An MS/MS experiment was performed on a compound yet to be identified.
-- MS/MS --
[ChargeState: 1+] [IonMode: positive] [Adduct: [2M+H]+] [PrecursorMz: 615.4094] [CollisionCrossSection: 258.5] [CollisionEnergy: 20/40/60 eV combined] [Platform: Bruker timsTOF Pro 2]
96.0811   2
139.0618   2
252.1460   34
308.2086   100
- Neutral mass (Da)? 307.2008
- Which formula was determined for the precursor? C30H51N10O4+
- Formula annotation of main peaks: 308.2086 C15H26N5O2+; 252.1460 C11H18N5O2+
- Which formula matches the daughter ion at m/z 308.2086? C15H26N5O2+
- Empirical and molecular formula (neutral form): C15H25N5O2
- Sum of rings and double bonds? 6
- Please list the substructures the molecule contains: amide, tertiary amine, piperidine, morpholine
- Propose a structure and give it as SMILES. c1(C(=O)N2CCOC3CCN(C)CC32)ncn(C(C)(C)C)n1
- Name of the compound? 1-tert-butyl-3-{6-methyl-octahydro-2H-pyrido[4,3-b][1,4]oxazine-4-carbonyl}-1H-1,2,4-triazole
